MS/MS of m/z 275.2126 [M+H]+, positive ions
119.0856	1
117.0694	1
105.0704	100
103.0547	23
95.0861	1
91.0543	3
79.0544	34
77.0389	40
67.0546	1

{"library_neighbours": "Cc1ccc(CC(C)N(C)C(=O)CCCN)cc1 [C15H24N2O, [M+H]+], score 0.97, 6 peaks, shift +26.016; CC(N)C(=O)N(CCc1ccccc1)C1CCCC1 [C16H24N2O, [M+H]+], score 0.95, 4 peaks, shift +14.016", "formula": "C17H26N2O", "fragments": "105.0704 C8H9+; 79.0544 C6H7+; 77.0389 C6H5+", "diagnostic_ions": "77.0389 = phenyl", "smiles": "Cc1cccc(C2(CNC(C)C(N)=O)CCCCC2)c1", "name": "2-({[1-(3-methylphenyl)cyclohexyl]methyl}amino)propanamide", "instrument": "Bruker timsTOF Pro 2", "collision_energy": "60 eV", "ccs": "169.7"}
